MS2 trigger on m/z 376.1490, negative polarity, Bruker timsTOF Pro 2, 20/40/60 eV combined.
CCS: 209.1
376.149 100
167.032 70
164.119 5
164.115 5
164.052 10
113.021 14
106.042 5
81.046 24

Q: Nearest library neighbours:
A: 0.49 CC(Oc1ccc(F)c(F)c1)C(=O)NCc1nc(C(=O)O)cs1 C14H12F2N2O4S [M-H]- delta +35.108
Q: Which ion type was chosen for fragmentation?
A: [M-H]-
Q: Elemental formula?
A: C19H21F2N3O3
Q: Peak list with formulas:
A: 167.032 C9H5F2O-, 164.119 C9H14N3-, 164.052 C9H7FNO-, 113.021 C6H3F2-, 81.046 C4H5N2-
Q: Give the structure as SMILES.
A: Cc1c(C(=O)O)cnn1C1CCN(C(=O)CCc2cccc(F)c2F)CC1
